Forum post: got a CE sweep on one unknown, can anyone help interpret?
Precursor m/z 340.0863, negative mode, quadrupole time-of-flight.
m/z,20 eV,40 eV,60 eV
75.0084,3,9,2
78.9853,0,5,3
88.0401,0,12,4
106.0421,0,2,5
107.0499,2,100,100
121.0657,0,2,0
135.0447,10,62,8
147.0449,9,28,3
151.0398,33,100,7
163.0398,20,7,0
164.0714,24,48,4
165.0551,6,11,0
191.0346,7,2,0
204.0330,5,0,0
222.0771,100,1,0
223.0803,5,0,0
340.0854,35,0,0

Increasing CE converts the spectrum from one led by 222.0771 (C11H12NO4-) to one led by 107.0499 (C7H7O-).
{"adduct": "[M-H]-", "fragments": "222.0771 C11H12NO4-, 165.0551 C9H9O3-, 164.0714 C9H10NO2-, 163.0398 C9H7O3-, 151.0398 C8H7O3-, 147.0449 C9H7O2-, 135.0447 C8H7O2-, 107.0499 C7H7O-", "formula": "C15H19NO6S", "smiles": "Cc1cccc(C(=O)OCC(=O)N(C)C2CCS(=O)(=O)C2)c1O"}
